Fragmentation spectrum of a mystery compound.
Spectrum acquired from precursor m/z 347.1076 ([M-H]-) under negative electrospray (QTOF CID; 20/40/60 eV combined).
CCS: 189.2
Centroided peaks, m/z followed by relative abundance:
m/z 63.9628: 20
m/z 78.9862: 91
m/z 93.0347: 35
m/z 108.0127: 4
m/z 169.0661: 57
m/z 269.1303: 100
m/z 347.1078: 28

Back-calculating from [M-H]-, 347.1076 + 1.0073 yields a neutral mass of 348.1149 Da.
A 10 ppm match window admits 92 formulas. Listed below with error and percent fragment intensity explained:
C16H18FN4O2P -0.8 ppm, 93%
C17H20N2O4S +1.4 ppm, 100%
C9H24N4O6S2 +3.3 ppm, 89%
In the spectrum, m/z 63.9628 is attributed to O2S- from C17H20N2O4S, which C16H18FN4O2P cannot reproduce.
best_formula=C17H20N2O4S ppm_error=+1.4 rdbe=9
Here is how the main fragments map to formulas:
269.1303 C16H17N2O2-, loss of CH2O2S
169.0661 C12H9O-, loss of C5H10N2O3S
93.0347 C6H5O-, loss of C11H14N2O3S
78.9862 CH3O2S-, loss of C16H16N2O2
63.9628 O2S-, loss of C17H19N2O2
Pieces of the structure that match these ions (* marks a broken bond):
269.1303 *N(C)CC(=O)NCc1ccc(Oc2ccccc2)cc1
169.0661 *c1ccc(Oc2ccccc2)cc1
93.0347 *Oc1ccccc1
78.9862 *S(C)(=O)=O
Identified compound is 2-(N-methylmethanesulfonamido)-N-[(4-phenoxyphenyl)methyl]acetamide; C17H20N2O4S; CN(CC(=O)NCc1ccc(Oc2ccccc2)cc1)S(C)(=O)=O
